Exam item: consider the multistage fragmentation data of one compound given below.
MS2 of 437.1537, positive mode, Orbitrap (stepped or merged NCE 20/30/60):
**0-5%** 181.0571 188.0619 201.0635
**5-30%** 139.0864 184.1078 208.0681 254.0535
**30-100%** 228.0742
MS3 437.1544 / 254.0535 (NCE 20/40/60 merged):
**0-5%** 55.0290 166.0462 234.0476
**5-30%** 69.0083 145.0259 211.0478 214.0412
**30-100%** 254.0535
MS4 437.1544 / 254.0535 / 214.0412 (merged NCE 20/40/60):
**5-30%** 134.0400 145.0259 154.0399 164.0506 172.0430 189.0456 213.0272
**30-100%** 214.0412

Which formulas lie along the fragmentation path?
C19H20F3N6O3+, minus C8H13N3O2 gives C11H7F3N3O+, minus F2H2 gives C11H5FN3O+
Give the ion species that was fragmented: [M+H]+
Neutral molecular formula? C19H19F3N6O3
Propose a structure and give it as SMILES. O=C(NCC1CCCC12NC(=O)NC2=O)Nc1ccn(-c2cccc(C(F)(F)F)c2)n1
